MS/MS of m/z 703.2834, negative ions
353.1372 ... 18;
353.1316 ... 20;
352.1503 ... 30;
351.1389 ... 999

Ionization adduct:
[2M-H]-
Neutral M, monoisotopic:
352.1457
Which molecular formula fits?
C17H24N2O4S
Instrument:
Bruker timsTOF Pro 2
Energy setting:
40 eV
Collision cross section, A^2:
261.4
